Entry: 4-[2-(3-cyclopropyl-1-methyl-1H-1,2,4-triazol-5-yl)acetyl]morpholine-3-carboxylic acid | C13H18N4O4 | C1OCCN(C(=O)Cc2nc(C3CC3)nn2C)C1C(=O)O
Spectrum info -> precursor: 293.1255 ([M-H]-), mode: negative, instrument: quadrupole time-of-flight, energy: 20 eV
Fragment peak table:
130.051; 100 = C5H8NO3- / 136.088; 42 = C7H10N3- / 162.067; 28 = C8H8N3O- / 249.136; 16 = C12H17N4O2- / 293.127; 14 = C13H17N4O4- / 180.077; 9 = C8H10N3O2-
CCS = 172.6
